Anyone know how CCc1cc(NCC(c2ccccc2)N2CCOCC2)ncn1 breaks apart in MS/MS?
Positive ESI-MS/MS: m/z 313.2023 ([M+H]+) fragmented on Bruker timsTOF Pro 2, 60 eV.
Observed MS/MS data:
77.040: 25 "C6H5+"
91.055: 13 "C7H7+"
103.055: 100 "C8H7+"
105.071: 14 "C8H9+"
115.055: 8 "C9H7+"
117.058: 5 "C8H7N+"
117.070: 6 "C9H9+"
128.063: 7 "C10H8+"
130.066: 10 "C9H8N+"
143.074: 18 "C10H9N+"
144.082: 18 "C10H10N+"
156.081: 5 "C11H10N+"
166.066: 11
167.074: 56
181.088: 4
182.097: 10
183.093: 9 "C12H11N2+"
184.099: 9
199.124: 16
211.111: 5
